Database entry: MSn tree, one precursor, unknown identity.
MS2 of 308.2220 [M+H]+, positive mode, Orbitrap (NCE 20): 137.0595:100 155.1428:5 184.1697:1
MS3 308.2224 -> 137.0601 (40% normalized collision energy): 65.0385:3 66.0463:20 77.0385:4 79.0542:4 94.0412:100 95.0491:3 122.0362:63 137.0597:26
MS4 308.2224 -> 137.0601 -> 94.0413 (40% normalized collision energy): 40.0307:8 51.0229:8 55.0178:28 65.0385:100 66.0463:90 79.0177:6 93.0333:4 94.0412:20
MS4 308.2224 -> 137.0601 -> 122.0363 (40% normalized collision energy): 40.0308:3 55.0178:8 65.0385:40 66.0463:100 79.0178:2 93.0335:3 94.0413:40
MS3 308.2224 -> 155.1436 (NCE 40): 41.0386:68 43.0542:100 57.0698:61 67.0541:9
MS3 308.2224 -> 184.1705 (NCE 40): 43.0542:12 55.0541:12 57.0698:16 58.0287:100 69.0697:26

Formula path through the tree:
C18H30NO3+ -(C10H21NO)-> C8H9O2+ -(C2H3O)-> C6H6O+
C18H30NO3+ -(C10H21NO)-> C8H9O2+ -(CH3)-> C7H6O2+
C18H30NO3+ -(C8H11NO2)-> C10H19O+
C18H30NO3+ -(C7H8O2)-> C11H22NO+
Neutral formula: C18H29NO3. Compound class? Benzenoids / Phenols. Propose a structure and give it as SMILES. CCCCCCCCCC(=O)NCc1ccc(O)c(OC)c1. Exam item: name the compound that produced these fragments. n-vanillyldecanamide. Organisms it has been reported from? Capsicum annuum.
